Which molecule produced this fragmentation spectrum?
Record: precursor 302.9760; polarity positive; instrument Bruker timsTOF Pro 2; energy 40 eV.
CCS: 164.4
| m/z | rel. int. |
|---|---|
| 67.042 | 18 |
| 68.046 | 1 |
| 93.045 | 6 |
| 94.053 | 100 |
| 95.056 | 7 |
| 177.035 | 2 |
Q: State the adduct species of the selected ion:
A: [M+H]+
Q: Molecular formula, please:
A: C11H8Cl2N2O2S
Q: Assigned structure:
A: O=S(=O)(Nc1cccnc1)c1cc(Cl)ccc1Cl
